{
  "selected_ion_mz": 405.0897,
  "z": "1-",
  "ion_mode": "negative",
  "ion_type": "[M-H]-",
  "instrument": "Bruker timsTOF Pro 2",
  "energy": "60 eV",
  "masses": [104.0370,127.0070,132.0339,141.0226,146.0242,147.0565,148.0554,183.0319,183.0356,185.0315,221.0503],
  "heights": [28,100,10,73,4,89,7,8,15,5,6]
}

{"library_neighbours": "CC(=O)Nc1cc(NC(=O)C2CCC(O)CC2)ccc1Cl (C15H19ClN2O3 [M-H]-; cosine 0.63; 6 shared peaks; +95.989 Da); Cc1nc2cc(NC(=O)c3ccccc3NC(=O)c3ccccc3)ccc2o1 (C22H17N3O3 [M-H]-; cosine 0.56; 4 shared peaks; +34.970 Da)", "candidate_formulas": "C19H20Cl2N4O2 (+1.6 ppm), C23H11FN6O (-2.1 ppm), C13H27ClN2O6S2 (-7.2 ppm), C13H19ClN6O7 (-8.4 ppm); 218 CHNOPSFCl formulas within 10 ppm", "formula": "C19H20Cl2N4O2", "fragments": "147.0565 C8H7N2O-, 141.0226 C6H6ClN2-, 127.0070 C5H4ClN2-", "groups": "amide; benzene ring; pyridine; piperidine; aryl chloride", "smiles": "c1(NC(C)=O)cc(NC(=O)C2CCN(c3ccc(Cl)cn3)CC2)ccc1Cl"}
